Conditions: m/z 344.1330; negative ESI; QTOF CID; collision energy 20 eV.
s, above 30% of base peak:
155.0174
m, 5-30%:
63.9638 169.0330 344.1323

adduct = [M-H]-
neutral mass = 345.1399
precursor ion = C19H22NO3S-
fragments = 169.0330 C8H9O2S-; 155.0174 C7H7O2S-; 63.9638 O2S-
formula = C19H23NO3S
rdbe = 9
groups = amide; sulfone; benzene ring
smiles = CCC(C(=O)NCCS(=O)(=O)Cc1ccccc1)c1ccccc1
